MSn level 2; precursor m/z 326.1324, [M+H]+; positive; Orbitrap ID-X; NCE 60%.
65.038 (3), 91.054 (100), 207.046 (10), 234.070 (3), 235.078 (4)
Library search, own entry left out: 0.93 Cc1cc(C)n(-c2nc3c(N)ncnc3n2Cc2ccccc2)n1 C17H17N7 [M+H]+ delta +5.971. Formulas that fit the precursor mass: C18H19N3OS (+0.7 ppm), C9H19F4N3O5 (-3.0 ppm), C7H19ClF3N7O2 (+3.2 ppm), C23H16FN (-4.8 ppm), C17H24ClNOS (-4.9 ppm); 24 CHNOPSFCl formulas within 5 ppm. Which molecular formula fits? C18H19N3OS. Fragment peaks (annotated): 235.078 C11H13N3OS+; 207.046 C9H9N3OS+; 91.054 C7H7+. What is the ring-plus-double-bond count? 11. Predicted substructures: benzene ring; thiophene; pyrimidine. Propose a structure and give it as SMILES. Cn1c(NCc2ccccc2)nc2sc3c(c2c1=O)CCCC3.
